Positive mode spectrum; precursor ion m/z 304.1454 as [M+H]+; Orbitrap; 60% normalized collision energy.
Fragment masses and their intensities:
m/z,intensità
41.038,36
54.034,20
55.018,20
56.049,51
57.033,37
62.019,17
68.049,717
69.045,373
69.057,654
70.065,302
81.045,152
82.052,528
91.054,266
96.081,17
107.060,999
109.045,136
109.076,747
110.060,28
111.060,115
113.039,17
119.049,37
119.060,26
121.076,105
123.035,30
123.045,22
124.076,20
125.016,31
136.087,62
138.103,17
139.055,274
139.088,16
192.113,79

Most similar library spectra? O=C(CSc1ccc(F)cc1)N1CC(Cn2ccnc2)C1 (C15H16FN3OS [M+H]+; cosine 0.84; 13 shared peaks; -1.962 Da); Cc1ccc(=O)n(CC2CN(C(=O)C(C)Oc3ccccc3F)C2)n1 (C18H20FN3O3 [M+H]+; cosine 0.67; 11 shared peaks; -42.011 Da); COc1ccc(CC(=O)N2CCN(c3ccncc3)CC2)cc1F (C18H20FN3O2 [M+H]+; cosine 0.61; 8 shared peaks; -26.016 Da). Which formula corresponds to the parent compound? C16H18FN3O2. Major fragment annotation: 109.076 C6H9N2+, 107.060 C6H7N2+, 68.049 C4H6N+. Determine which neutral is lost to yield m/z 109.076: C10H10FNO2. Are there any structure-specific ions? 109.045 = fluorobenzyl. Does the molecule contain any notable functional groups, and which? amide; benzene ring; imidazole; aryl fluoride. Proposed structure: CC(Oc1ccccc1F)C(=O)N1CC(Cn2ccnc2)C1.
